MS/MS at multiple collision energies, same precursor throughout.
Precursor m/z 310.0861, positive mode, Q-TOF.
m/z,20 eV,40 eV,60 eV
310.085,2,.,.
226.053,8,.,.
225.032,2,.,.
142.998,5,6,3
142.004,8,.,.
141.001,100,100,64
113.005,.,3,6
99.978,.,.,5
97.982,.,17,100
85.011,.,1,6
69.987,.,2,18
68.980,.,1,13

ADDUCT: [M+H]+
FRAGMENTS: 141.001 C6H5O2S+, 69.987 C3H2S+, 68.980 C3HS+
FORMULA: C13H15N3O4S
NAME: 4-(4-methoxythiophene-2-carbonyl)-3-(5-methyl-1,3,4-oxadiazol-2-yl)morpholine
SMILES: COc1csc(C(=O)N2CCOCC2c2nnc(C)o2)c1
